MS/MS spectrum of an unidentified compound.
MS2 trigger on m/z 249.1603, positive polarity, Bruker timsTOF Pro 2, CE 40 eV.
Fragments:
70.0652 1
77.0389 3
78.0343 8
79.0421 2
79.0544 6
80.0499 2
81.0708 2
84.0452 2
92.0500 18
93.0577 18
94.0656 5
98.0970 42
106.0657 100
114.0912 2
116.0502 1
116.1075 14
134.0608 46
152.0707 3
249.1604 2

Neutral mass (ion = [M+H]+): 249.1603 - 1.0073 = 248.1530 Da.
Entry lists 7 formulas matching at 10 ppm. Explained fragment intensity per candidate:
C7H20N8S -0.6 ppm, 28%
C14H20N2O2 +2.2 ppm, 99%
C9H21ClN6 +5.6 ppm, 34%
C7H17FN8O +8.4 ppm, 51%
Result: C14H20N2O2 explains the most MS/MS signal at +2.2 ppm, RDBE 6.
Reading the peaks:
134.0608 C8H8NO+, loss of C6H13NO
116.1075 C6H14NO+, loss of C8H7NO
106.0657 C7H8N+, loss of C7H13NO2
98.0970 C6H12N+, loss of C8H9NO2
94.0656 C6H8N+, loss of C8H13NO2
93.0577 C6H7N+, loss of C8H14NO2
92.0500 C6H6N+, loss of C8H15NO2
79.0544 C6H7+, loss of C8H14N2O2
78.0343 C5H4N+, loss of C9H17NO2
Identification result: 1-(2,6-dimethylmorpholin-4-yl)-3-(pyridin-3-yl)propan-1-one (C14H20N2O2) with SMILES CC1CN(C(=O)CCc2cccnc2)CC(C)O1.
